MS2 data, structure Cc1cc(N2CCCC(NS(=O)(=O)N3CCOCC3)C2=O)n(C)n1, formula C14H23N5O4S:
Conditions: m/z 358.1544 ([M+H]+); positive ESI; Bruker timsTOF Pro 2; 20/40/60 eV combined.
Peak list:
High, 30-100%: m/z 271.0862 [C10H15N4O3S+] 358.1551 [C14H24N5O4S+]
Mid, 5-30%: m/z 112.0875 [C5H10N3+] 113.0714 [C5H9N2O+] 124.0872 [C6H10N3+] 179.1297 [C9H15N4+] 207.1249 [C10H15N4O+] 243.0917 [C9H15N4O2S+]
CCS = 181.9
